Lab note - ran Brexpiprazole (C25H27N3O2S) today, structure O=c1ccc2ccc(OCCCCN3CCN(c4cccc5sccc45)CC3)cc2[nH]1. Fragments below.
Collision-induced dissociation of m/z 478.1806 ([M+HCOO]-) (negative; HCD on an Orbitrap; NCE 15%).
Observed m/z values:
432.1735;999 "C25H26N3O2S-", 48.0208;26, 44.9976;217.
